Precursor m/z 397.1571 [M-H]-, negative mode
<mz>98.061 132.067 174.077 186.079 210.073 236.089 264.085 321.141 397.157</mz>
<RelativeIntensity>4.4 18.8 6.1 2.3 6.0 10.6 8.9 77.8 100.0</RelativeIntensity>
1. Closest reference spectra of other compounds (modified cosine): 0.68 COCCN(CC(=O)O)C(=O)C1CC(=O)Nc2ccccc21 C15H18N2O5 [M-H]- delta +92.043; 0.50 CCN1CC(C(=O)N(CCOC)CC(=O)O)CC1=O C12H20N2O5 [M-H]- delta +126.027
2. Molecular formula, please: C22H23FN2O4
3. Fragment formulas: 321.141 C20H18FN2O-, 236.089 C16H11FN-, 132.067 C5H10NO3-
4. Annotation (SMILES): COCC(C)(NC(=O)CCc1c(-c2ccc(F)cc2)[nH]c2ccccc12)C(=O)O
5. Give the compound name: 2-{3-[2-(4-fluorophenyl)-1H-indol-3-yl]propanamido}-3-methoxy-2-methylpropanoic acid
6. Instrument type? Bruker timsTOF Pro 2
7. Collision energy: 20 eV
8. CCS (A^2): 193.2
